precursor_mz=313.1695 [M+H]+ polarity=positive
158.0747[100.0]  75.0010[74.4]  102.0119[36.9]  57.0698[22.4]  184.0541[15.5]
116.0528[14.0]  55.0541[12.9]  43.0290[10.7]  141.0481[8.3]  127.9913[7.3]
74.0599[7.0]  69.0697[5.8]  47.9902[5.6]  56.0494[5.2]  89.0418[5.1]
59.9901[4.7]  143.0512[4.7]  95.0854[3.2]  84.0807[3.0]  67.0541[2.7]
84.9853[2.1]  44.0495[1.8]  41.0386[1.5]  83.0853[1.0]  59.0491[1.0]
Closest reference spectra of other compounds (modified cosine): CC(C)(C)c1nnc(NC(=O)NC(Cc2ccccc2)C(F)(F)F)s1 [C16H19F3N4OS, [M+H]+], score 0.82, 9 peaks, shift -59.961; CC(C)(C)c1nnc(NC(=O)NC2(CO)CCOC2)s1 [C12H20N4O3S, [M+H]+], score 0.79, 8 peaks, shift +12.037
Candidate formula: C14H24N4O2S
What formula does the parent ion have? C14H25N4O2S+
Main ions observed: 184.0541 C7H10N3OS+, 158.0747 C6H12N3S+, 141.0481 C6H9N2S+, 127.9913 C3H2N3OS+, 102.0119 C2H4N3S+, 57.0698 C4H9+, 55.0541 C4H7+, 43.0290 CH3N2+
Which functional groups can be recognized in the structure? urea
Structure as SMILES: CC1(C)CC(NC(=O)Nc2nnc(C(C)(C)C)s2)CCO1
Which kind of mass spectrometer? Orbitrap ID-X
CE: NCE 60
